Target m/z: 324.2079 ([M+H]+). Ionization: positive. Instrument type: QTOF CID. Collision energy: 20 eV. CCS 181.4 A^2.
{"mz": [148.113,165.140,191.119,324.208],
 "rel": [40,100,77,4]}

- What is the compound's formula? C20H25N3O
- Output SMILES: Cc1cccnc1C(NC(=O)NC1Cc2ccccc2C1)C(C)C
